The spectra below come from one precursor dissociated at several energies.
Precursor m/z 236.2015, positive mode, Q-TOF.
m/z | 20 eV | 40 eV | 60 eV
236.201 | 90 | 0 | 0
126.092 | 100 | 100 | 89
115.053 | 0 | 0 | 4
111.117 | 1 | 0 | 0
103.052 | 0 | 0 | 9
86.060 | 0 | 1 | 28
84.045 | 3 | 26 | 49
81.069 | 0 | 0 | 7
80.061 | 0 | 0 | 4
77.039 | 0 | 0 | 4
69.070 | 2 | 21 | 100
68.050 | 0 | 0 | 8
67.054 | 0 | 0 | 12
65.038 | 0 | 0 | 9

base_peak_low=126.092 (C7H12NO+); base_peak_high=69.070 (C5H9+)
Adduct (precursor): [M+H-NH3]+
Key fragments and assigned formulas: 126.092 C7H12NO+; 86.060 C4H8NO+; 84.045 C4H6NO+; 69.070 C5H9+; 67.054 C5H7+
Which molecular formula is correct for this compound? C15H28N2O
SMILES: C1CC(CC)CCC1N(C(=O)CCCN)C1CC1
Q: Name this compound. 4-amino-N-cyclopropyl-N-(4-ethylcyclohexyl)butanamide
